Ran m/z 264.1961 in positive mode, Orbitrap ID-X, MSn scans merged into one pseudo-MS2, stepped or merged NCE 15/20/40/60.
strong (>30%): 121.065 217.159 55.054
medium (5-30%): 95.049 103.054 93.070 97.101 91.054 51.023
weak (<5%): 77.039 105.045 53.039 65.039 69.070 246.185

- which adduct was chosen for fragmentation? [M+H]+
- Formula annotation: C16H25NO2
- Major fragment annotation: 217.159 C15H21O+, 121.065 C8H9O+, 55.054 C4H7+
- Inferred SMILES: NCCC(O)c1cccc(OCC2CCCCC2)c1
- Title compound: Emixustat
